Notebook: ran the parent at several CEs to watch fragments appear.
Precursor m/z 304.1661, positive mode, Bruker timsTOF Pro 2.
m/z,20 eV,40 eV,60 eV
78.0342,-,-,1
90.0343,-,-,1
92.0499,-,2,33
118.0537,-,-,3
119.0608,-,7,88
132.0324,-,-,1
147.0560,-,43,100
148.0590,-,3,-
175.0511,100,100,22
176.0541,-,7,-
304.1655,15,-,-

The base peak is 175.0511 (C9H7N2O2+) when the collision energy is low and 147.0560 (C8H7N2O+) when it is high.
1. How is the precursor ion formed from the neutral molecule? [M+H]+
2. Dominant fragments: 175.0511 C9H7N2O2+, 147.0560 C8H7N2O+, 119.0608 C7H7N2+, 92.0499 C6H6N+
3. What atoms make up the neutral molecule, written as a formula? C16H21N3O3
4. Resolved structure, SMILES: CCN(CC1CCCO1)C(=O)c1ccc2c(c1)[nH]c(=O)n2C
